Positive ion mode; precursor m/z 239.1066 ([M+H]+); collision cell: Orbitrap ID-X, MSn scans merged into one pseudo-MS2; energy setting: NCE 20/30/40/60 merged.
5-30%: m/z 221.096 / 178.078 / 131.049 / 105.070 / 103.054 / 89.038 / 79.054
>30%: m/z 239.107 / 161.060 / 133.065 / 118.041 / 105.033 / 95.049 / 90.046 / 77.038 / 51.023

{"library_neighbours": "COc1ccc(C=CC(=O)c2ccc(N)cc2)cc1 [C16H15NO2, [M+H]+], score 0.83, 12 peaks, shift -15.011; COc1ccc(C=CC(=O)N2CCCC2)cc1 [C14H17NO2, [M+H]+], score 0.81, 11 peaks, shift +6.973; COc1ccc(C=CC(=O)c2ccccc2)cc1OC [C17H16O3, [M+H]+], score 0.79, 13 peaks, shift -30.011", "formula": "C16H14O2", "fragments": "161.060 C10H9O2+, 133.065 C9H9O+, 105.033 C7H5O+, 90.046 C7H6+, 77.038 C6H5+", "class": "Linear 1,3-diarylpropanoids", "groups": "ketone, methoxy, benzene ring", "smiles": "COc1ccc(C=CC(=O)c2ccccc2)cc1", "name": "4-Methoxychalcone", "reported_from": "Ficus lyrata"}
